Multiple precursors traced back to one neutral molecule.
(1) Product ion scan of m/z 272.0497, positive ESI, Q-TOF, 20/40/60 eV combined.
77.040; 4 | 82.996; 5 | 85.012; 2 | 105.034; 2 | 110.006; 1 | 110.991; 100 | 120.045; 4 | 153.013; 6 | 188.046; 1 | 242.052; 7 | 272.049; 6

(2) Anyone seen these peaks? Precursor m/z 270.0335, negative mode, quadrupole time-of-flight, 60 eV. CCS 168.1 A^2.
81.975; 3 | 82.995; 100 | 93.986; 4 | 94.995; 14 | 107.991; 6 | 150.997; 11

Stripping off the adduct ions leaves 271.0424 from 272.0497 as [M+H]+; 271.0408 from 270.0335 as [M-H]-.
Formula: C13H9N3O2S
Fragments: from the [M-H]- precursor, 107.991 C5H2NS-; 94.995 C5H3S-; 82.995 C4H3S-
Smiles: O=C(Nc1nonc1-c1ccccc1)c1cccs1
Name: N-(4-phenyl-1,2,5-oxadiazol-3-yl)thiophene-2-carboxamide
